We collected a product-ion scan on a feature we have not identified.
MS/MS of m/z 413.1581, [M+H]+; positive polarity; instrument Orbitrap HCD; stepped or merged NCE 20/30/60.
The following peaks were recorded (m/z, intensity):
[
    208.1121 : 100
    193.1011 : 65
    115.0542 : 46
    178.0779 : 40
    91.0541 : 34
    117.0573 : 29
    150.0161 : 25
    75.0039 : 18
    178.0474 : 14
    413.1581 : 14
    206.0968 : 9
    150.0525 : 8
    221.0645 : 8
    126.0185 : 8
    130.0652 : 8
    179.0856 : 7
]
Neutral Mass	412.1511
Precursor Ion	C22H20F3N4O+
Fragments	208.1121 C15H14N+; 206.0968 C15H12N+; 193.1011 C15H13+; 115.0542 C9H7+; 91.0541 C7H7+
Diagnostic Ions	91.0541 = benzyl/tropylium
Formula	C22H19F3N4O
Rdbe	14
Groups	amide; benzene ring; trifluoromethyl
Smiles	O=C(c1nnn(C2CC2)c1C(F)(F)F)N1Cc2ccccc2C(c2ccccc2)C1
